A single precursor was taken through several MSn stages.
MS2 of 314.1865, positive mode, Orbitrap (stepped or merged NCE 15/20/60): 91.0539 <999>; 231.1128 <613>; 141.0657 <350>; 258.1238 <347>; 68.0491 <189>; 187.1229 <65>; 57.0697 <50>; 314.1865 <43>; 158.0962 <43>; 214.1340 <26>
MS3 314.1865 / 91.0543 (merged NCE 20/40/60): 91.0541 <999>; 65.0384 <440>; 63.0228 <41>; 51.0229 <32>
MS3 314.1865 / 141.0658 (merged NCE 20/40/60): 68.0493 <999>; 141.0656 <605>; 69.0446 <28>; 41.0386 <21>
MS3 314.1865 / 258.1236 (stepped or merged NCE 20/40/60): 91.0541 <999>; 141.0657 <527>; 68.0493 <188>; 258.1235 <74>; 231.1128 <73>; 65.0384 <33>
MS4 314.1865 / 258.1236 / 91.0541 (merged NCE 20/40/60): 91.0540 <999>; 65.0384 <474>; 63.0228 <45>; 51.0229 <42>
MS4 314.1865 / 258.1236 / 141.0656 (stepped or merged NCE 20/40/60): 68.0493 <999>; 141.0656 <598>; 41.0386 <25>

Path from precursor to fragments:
C18H24N3O2+, minus C11H17N3O2 gives C7H7+
C18H24N3O2+, minus C4H8 gives C14H16N3O2+, minus C7H9N3O2 gives C7H7+
1. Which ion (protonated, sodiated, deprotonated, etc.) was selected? [M+H]+
2. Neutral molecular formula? C18H23N3O2
3. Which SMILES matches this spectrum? CC(C)(C)OC(=O)N1CC2CC1C(C#N)N2Cc1ccccc1
